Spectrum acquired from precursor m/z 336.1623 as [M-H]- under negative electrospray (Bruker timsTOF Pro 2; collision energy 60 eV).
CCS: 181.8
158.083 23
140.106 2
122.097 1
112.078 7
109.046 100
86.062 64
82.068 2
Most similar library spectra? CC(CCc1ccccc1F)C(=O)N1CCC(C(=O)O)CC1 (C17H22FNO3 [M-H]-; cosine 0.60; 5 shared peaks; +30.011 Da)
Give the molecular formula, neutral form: C18H24FNO4
Does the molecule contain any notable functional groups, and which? carboxylic acid; amide; benzene ring; aryl fluoride
Identify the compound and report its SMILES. CC(CCc1ccccc1F)C(=O)N(CC(=O)O)C1CCOCC1
